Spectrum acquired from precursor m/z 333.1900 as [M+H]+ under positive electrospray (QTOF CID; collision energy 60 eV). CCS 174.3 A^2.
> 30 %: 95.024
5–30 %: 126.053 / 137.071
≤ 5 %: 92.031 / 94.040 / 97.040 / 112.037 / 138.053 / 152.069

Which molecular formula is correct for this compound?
C15H23F3N4O
Chemical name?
1-(propan-2-yl)-N-{[1-(2,2,2-trifluoroethyl)piperidin-3-yl]methyl}-1H-pyrazole-3-carboxamide
Enter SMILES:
CC(C)n1ccc(C(=O)NCC2CCCN(CC(F)(F)F)C2)n1
